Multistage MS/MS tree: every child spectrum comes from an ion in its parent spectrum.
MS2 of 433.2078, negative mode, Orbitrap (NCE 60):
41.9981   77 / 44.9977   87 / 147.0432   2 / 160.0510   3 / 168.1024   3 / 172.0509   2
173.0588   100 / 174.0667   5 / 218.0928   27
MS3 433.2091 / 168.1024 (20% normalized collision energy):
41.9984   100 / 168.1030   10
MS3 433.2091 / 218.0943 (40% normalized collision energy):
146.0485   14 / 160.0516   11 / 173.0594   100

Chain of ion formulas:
C21H29N4O6-, minus C12H15N3O4 gives C9H14NO2-
C21H29N4O6-, minus C10H17NO4 gives C11H12N3O2-
Q: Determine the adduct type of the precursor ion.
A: [M+HCOO]-
Q: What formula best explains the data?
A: C20H28N4O4
Q: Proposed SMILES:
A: O=C(NCC1(O)CCCCCC1)Nc1ccc2nc(N3CCOCC3)oc2c1
